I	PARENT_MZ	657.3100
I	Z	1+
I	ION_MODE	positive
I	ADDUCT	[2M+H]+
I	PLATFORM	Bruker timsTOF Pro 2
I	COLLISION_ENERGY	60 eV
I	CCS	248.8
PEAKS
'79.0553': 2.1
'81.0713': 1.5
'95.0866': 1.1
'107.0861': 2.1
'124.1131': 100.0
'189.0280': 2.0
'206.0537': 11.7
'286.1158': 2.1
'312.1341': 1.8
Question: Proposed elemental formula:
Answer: C15H19F3N4O
Question: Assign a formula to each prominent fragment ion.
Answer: 206.0537 C7H7F3N3O+, 124.1131 C8H14N+
Question: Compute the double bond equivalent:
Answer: 7
Question: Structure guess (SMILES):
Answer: Cc1cc(C(F)(F)F)nc(C(=O)NC2CCC3(CC2)CC3N)n1
Question: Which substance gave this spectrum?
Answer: N-{1-aminospiro[2.5]octan-6-yl}-4-methyl-6-(trifluoromethyl)pyrimidine-2-carboxamide
